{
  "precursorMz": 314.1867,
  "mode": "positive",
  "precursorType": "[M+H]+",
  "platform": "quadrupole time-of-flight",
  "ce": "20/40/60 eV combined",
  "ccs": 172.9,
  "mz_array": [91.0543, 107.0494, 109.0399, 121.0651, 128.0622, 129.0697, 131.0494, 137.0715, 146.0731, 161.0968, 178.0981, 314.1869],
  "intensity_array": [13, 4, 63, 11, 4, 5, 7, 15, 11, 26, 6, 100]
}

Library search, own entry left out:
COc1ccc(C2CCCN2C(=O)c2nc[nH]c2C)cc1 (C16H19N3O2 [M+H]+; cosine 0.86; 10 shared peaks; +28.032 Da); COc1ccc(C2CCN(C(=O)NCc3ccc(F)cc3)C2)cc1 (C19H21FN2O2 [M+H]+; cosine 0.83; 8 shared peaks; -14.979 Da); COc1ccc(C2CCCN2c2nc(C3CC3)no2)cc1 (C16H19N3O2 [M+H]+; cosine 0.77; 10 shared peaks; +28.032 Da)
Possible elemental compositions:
C18H23N3O2 (+1.3 ppm), C10H27N5O4S (+3.3 ppm), C12H25F2N3O4 (-6.0 ppm); 26 CHNOPSFCl formulas within 10 ppm
MolecularFormula:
C18H23N3O2
Key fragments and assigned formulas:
178.0981 C9H12N3O+; 161.0968 C11H13O+; 146.0731 C8H8N3+; 137.0715 C7H9N2O+; 131.0494 C9H7O+; 121.0651 C8H9O+; 109.0399 C5H5N2O+; 91.0543 C7H7+
Diagnostic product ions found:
91.0543 = benzyl/tropylium
Which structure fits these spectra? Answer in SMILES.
CCn1nc(C)cc1C(=O)N1CCCC1c1ccc(OC)cc1
